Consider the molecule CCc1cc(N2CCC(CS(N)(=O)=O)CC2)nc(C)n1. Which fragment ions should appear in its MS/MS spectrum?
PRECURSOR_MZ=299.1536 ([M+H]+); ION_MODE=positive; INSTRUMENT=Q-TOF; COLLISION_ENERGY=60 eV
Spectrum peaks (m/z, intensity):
(218.166) 17.2, (204.150) 7.2, (190.134) 22.5, (177.126) 7.7, (176.119) 19.2, (164.119) 30.2, (163.119) 9.0, (162.103) 18.9, (161.104) 7.1, (150.103) 100.0, (149.106) 15.7, (147.085) 4.5, (137.104) 8.9, (136.094) 5.4, (135.088) 7.4, (122.084) 29.7, (121.076) 5.6, (107.061) 51.0, (94.066) 4.8, (80.050) 5.8
